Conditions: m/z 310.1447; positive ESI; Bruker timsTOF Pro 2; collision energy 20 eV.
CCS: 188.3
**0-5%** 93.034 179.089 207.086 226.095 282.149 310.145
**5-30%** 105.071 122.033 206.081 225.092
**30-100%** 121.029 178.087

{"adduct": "[M+H-NH3]+", "neutral_mass": "326.1630", "candidate_formulas": "C11H24ClFN6O2 (+2.0 ppm), C19H22N2O3 (+2.9 ppm), C15H28ClFO4 (-6.3 ppm), C9H26N8OS2 (-9.6 ppm); 39 CHNOPSFCl formulas within 10 ppm", "formula": "C19H22N2O3", "rdbe": "10", "groups": "amide, benzene ring", "name": "2-methyl-2-{[4-(1-phenylethoxy)phenyl]formamido}propanamide", "smiles": "CC(Oc1ccc(C(=O)NC(C)(C)C(N)=O)cc1)c1ccccc1"}
